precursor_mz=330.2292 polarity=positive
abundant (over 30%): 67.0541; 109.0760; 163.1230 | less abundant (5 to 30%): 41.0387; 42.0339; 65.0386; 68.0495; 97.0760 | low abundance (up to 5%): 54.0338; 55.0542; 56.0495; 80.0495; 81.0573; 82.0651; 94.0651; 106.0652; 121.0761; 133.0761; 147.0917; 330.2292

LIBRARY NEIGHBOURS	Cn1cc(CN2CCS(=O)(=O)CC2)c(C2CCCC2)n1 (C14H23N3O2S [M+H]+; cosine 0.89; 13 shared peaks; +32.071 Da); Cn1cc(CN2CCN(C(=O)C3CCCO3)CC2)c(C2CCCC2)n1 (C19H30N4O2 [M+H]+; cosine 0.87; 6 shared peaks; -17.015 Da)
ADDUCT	[M+H]+
NEUTRAL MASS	329.2216
FORMULA	C18H27N5O
FRAGMENTS	163.1230 C10H15N2+; 109.0760 C6H9N2+; 67.0541 C5H7+
SMILES	Cc1noc(C2CCN(Cc3cn(C)nc3C3CCCC3)CC2)n1
INSTRUMENT	Orbitrap ID-X, MSn scans merged into one pseudo-MS2
COLLISION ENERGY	stepped or merged NCE 15/20/40/60
